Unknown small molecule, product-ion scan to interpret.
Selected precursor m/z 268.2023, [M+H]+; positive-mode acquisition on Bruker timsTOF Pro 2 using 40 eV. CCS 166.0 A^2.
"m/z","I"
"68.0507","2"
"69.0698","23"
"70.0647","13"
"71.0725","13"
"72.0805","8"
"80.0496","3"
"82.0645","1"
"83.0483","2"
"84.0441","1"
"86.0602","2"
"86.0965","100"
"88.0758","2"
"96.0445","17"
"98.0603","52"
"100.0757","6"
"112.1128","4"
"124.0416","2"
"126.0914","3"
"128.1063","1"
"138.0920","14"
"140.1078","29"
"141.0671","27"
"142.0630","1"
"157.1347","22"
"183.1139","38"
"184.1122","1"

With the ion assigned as [M+H]+, the free molecule has mass 268.2023 - 1.0073 = 267.1950.
10 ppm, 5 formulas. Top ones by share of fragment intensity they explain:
C7H25N9S -1.3 ppm, 50%
C14H25N3O2 +1.3 ppm, 95%
C11H26FN3O3 -3.0 ppm, 29%
C9H26ClN7 +4.5 ppm, 38%
C7H22FN9O +7.1 ppm, 45%
C7H25N9S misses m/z 140.1078; C14H25N3O2 gets it as C8H14NO+.
C14H25N3O2 accounts for the largest share of fragment intensity and is selected (+1.3 ppm, RDBE 4).
Main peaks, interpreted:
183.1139 C9H15N2O2+, loss of C5H11N
157.1347 C8H17N2O+, loss of C6H9NO
141.0671 C6H9N2O2+, loss of C8H17N
140.1078 C8H14NO+, loss of C6H12N2O
138.0920 C8H12NO+, loss of C6H14N2O
98.0603 C5H8NO+, loss of C9H18N2O
96.0445 C5H6NO+, loss of C9H20N2O
86.0965 C5H12N+, loss of C9H14N2O2
69.0698 C5H9+, loss of C9H17N3O2
Suggested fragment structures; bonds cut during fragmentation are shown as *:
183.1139 *C(=O)NCC1CC(=O)N(CCC)C1
157.1347 *NCC1CC(=O)N(CCC)C1
141.0671 *C(=O)NCC1CC(=O)N(*)C1
140.1078 *CC1CC(=O)N(CCC)C1
ID: CCCN1CC(CNC(=O)NC2CC2(C)C)CC1=O  FORMULA: C14H25N3O2
